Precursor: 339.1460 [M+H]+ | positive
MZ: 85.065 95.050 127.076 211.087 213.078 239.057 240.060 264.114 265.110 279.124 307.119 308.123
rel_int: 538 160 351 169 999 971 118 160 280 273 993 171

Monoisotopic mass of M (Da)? 338.1379. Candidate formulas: C9H20FN8O3P (+2.1 ppm), C18H18N4O3 (+2.5 ppm), C10H22N6O5S (+4.4 ppm); 52 CHNOPSFCl formulas within 10 ppm. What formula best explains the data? C18H18N4O3. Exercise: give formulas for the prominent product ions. 307.119 C17H15N4O2+, 239.057 C12H7N4O2+, 213.078 C11H9N4O+. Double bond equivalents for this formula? 12. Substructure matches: methoxy, benzene ring, pyrimidine. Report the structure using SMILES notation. COCC1(Cc2nc(-c3ccc(Oc4ncccn4)cc3)no2)CC1. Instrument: Bruker timsTOF Pro 2. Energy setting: 20 eV.
